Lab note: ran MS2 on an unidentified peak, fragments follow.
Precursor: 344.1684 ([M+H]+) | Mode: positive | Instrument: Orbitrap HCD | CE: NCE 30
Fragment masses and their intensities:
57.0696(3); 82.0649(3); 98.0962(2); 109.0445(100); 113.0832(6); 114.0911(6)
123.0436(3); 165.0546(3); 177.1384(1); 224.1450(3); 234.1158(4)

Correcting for [M+H]+, the parent compound comes out at 344.1684 - 1.0073 = 343.1611 Da.
Tolerance 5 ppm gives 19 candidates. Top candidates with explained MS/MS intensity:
C17H26FNO3S -1.8 ppm, 99%
C15H20F3N5O -2.5 ppm, 96%
C17H23F2NO4 +4.7 ppm, 96%
Fragment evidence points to C17H26FNO3S; deviation -1.8 ppm, 5 rings plus double bonds.
Diagnostic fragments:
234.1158 C10H20NO3S+, loss of C7H7F
114.0911 C6H12NO+, loss of C11H15FO2S
113.0832 C6H11NO+, loss of C11H16FO2S
109.0445 C7H6F+, loss of C10H21NO3S; fluorobenzyl
Record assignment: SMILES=CCCCS(=O)(=O)N1CCC(COCc2ccc(F)cc2)CC1; formula=C17H26FNO3S
